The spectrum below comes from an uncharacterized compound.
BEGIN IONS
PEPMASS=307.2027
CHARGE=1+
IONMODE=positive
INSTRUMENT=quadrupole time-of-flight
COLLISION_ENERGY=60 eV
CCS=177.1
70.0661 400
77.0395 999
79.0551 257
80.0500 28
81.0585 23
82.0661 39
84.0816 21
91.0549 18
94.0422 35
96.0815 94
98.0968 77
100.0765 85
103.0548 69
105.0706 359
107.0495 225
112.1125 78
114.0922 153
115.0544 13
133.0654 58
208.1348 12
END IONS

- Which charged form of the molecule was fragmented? [M+H]+
- Determine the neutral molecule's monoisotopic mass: 306.1943
- Elemental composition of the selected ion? C17H27N2O3+
- Fragment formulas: 105.0706 C8H9+; 77.0395 C6H5+; 70.0661 C4H8N+
- Formula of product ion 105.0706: C8H9+
- Neutral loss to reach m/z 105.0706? C9H18N2O3
- Fingerprint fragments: 77.0395 = phenyl, 70.0661 = pyrrolinium (proline/pyrrolidine immonium)
- Anyone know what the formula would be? C17H26N2O3
- Rings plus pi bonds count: 6
- What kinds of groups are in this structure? amide; alcohol; secondary amine; benzene ring; pyrrolidine
- Elucidated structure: CC(C)(NCC(O)COc1ccccc1)C(=O)N1CCCC1
